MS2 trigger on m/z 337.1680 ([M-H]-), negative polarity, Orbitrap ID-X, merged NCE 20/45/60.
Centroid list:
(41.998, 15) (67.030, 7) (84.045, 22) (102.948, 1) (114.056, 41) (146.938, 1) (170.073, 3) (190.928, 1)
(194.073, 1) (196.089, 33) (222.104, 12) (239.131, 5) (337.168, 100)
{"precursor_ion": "C16H22FN4O3-", "diagnostic_ions": "41.998 = cyanate", "formula": "C16H23FN4O3", "groups": "amide; piperazine; pyrimidine; aryl fluoride", "smiles": "CC(C)c1nc(N2CCN(C(=O)C3CCOC3)CC2)[nH]c(=O)c1F"}
